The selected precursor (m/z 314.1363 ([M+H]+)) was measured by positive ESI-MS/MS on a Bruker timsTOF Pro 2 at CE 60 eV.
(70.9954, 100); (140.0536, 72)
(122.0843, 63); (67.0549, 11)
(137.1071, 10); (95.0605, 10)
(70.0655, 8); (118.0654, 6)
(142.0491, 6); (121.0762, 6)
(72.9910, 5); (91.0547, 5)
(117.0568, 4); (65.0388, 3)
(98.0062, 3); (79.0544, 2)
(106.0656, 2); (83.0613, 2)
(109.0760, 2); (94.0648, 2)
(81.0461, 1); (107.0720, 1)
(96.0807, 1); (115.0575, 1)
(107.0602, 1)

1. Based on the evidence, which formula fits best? C14H23N3OS2
2. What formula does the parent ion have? C14H24N3OS2+
3. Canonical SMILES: CSC1CCC(NC(=O)NCc2csc(C(C)C)n2)C1
